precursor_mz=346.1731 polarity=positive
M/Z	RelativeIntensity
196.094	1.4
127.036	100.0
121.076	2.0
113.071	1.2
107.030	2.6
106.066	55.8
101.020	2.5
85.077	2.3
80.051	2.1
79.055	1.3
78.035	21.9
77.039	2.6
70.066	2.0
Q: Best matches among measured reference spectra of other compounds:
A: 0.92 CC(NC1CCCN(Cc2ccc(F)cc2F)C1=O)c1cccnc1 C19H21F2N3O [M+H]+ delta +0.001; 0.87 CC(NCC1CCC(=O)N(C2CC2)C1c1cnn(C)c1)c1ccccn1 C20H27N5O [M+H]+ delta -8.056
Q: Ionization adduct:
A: [M+H]+
Q: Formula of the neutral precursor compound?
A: C19H21F2N3O
Q: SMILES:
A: CC(NC1CCCN(Cc2ccc(F)cc2F)C1=O)c1ccccn1
Q: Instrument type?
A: Bruker timsTOF Pro 2
Q: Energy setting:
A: 60 eV
Q: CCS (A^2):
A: 178.9
